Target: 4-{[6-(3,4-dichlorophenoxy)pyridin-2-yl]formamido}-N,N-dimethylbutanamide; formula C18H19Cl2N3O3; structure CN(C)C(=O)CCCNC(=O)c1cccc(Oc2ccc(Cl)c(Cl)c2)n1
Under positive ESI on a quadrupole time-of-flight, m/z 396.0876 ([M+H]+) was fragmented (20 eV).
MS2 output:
{"data": {"113.108": [5, "C6H13N2+"], "114.092": [67, "C6H12NO+"], "237.984": [6, "C11H6Cl2NO+"], "265.978": [16, "C12H6Cl2NO2+"], "351.031": [100, "C16H13Cl2N2O3+"], "396.089": [84, "C18H20Cl2N3O3+"]}}
CCS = 192.9
